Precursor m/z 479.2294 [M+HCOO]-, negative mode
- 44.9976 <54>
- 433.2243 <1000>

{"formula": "C25H30N4O3", "precursor_ion": "C26H31N4O5-", "fragments": "433.2243 C25H29N4O3-", "neutral_losses": "CH2O2 (formic acid from the adduct) to 433.2243", "groups": "amide, lactam, methoxy, tertiary amine, benzene ring, piperidine", "smiles": "COc1cccc(CNC(=O)CN2CCC3(CC2)N=C(c2ccc(C)c(C)c2)C(=O)N3)c1", "instrument": "Orbitrap ID-X", "collision_energy": "NCE 15"}
